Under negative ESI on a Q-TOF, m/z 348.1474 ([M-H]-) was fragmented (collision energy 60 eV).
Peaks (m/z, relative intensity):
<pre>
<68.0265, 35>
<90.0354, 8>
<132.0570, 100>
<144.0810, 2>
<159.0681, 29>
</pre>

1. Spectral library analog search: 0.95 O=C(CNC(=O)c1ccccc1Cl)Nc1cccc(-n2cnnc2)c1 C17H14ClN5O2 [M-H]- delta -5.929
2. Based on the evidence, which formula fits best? C19H19N5O2
3. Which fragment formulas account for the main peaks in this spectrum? 159.0681 C8H7N4-; 90.0354 C6H4N-; 68.0265 C2H2N3-
4. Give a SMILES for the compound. Cc1cc(C)cc(C(=O)NCC(=O)Nc2cccc(-n3cnnc3)c2)c1
5. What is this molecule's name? 2-[(3,5-dimethylphenyl)formamido]-N-[3-(4H-1,2,4-triazol-4-yl)phenyl]acetamide
